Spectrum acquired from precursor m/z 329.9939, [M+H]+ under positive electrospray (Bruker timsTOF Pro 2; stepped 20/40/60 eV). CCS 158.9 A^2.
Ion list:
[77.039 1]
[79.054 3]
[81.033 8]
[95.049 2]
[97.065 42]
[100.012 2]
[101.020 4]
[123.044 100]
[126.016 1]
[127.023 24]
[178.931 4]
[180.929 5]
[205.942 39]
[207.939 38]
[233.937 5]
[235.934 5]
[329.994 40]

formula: C13H10BrF2NO2
smiles: Cc1cc(C(=O)Nc2c(F)cc(F)cc2Br)c(C)o1
